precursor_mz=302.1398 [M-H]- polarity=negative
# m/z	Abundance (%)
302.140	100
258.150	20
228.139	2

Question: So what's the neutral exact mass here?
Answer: 303.1471
Question: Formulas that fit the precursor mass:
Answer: C17H21NO4 (+0.1 ppm), C8H23FN5O4P (-0.3 ppm), C10H21N7O2S (-2.2 ppm), C11H22N5O3P (+3.5 ppm), C14H22FNO5 (-3.7 ppm); 13 CHNOPSFCl formulas within 5 ppm
Question: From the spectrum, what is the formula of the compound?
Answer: C17H21NO4
Question: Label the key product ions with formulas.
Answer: 258.150 C16H20NO2-
Question: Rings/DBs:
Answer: 8
Question: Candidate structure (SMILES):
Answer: O=C(NC1(C(=O)O)CCOCC1)c1ccc(C2CCC2)cc1
Question: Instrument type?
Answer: Orbitrap ID-X
Question: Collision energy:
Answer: 20% (normalized)
